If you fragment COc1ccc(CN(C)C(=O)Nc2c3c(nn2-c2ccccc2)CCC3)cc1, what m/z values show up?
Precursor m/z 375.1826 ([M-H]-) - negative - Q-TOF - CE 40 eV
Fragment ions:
mz	Intensity
92.028	0.027
107.051	0.569
118.029	0.076
120.046	0.381
134.061	0.135
196.049	0.054
197.095	1.000
224.081	0.050
268.105	0.109
268.111	0.047
375.184	0.224
CCS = 200.2
